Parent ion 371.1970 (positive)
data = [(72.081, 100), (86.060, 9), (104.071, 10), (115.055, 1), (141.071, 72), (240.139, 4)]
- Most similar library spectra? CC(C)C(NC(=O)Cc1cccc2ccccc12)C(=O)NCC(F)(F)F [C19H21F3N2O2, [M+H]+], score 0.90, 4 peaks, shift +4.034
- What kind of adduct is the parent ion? [M+H]+
- Which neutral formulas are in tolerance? C21H26N2O4 (+1.3 ppm), C20H31ClO4 (-3.7 ppm), C21H27ClN4 (-7.3 ppm), C17H30N4OS2 (+9.8 ppm); 63 CHNOPSFCl formulas within 10 ppm
- So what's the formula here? C21H26N2O4
- Which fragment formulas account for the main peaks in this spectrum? 141.071 C11H9+; 104.071 C4H10NO2+; 72.081 C4H10N+
- Structure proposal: c1c(CC(=O)NC(C(=O)NCC(C)C(=O)O)C(C)C)ccc2ccccc12
- Title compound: 2-methyl-3-{3-methyl-2-[2-(naphthalen-2-yl)acetamido]butanamido}propanoic acid
- MS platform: Bruker timsTOF Pro 2
- Which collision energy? 40 eV
- CCS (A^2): 192.8
